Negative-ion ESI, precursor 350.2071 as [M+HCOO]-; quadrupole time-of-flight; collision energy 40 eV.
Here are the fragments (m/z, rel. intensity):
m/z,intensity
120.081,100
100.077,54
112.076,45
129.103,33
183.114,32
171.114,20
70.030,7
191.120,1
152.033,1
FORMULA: C17H27N3O2
NAME: 3-[(3,5-dimethylphenyl)amino]-N-{2-[(propan-2-yl)carbamoyl]ethyl}propanamide
SMILES: Cc1cc(C)cc(NCCC(=O)NCCC(=O)NC(C)C)c1
